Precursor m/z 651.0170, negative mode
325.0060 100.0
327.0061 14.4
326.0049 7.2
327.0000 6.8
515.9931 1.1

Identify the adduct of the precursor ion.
[2M-H]-
Which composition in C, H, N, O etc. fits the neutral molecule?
C13H11ClN2O4S
Instrument:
Bruker timsTOF Pro 2
Energy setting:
20 eV
Collision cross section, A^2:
234.9
